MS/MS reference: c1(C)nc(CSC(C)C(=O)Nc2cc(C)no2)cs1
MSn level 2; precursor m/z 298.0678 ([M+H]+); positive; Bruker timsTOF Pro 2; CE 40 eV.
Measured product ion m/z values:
112.0219 (100), 70.9952 (19), 172.0251 (9), 114.0177 (6), 99.0554 (3)
CCS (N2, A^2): 162.9
